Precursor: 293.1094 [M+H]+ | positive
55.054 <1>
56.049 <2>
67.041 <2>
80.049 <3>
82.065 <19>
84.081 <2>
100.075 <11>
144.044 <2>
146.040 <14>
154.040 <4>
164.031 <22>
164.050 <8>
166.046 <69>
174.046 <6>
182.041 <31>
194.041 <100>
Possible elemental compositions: C15H14F2N2O2 (-0.7 ppm), C9H16N4O7 (+0.8 ppm), C8H14F2N8S (-3.1 ppm), C11H21N2O3PS (+3.7 ppm); 22 CHNOPSFCl formulas within 5 ppm
Molecular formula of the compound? C15H14F2N2O2
Which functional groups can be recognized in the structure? amide; alcohol; benzene ring; pyridine; piperidine; aryl fluoride
What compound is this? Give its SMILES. c1cc(F)c2ncc(C(=O)N3CCCC(O)C3)cc2c1F
Which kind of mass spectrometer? Orbitrap ID-X
Collision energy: 60% (normalized)
